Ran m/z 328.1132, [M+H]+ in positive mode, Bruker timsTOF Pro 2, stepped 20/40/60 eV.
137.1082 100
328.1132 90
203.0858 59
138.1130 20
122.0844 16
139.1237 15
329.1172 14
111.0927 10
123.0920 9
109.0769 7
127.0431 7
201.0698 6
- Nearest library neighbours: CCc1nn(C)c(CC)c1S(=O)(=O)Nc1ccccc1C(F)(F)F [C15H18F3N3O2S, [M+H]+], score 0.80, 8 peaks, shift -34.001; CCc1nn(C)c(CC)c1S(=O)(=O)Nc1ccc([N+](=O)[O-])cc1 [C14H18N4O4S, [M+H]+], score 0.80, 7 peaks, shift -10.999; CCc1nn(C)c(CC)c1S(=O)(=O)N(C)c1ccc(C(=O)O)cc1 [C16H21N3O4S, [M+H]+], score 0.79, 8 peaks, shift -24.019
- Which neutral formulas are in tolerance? C14H18FN3O3S (+1.9 ppm), C25H13N (+3.4 ppm), C12H20F2NO5P (+3.7 ppm), C14H15F2N3O4 (+8.7 ppm), C11H20Cl2FN5O (+9.3 ppm); 57 CHNOPSFCl formulas within 10 ppm
- Proposed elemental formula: C14H18FN3O3S
- The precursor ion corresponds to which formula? C14H19FN3O3S+
- Major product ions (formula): 139.1237 C8H15N2+; 123.0920 C7H11N2+; 111.0927 C6H11N2+
- Write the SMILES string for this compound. CCc1nn(C)c(CC)c1S(=O)(=O)Nc1cc(F)ccc1O
- What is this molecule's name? 3,5-diethyl-N-(5-fluoro-2-hydroxyphenyl)-1-methyl-1H-pyrazole-4-sulfonamide
